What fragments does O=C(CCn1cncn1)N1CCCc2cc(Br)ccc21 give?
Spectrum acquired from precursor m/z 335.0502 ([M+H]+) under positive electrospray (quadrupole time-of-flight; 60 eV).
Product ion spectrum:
```text
103.042 | 22%
117.058 | 28%
130.066 | 100% [C9H8N+]
131.037 | 12% [C6H3N4+]
131.073 | 70% [C9H9N+]
141.058 | 21% [C10H7N+]
144.045 | 22%
144.082 | 16% [C10H10N+]
158.061 | 10% [C10H8NO+]
158.097 | 9% [C11H12N+]
159.068 | 81% [C8H7N4+]
172.076 | 5% [C11H10NO+]
181.961 | 4% [C7H5BrN+]
209.955 | 56% [C8H5BrNO+]
```
Collision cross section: 175.5
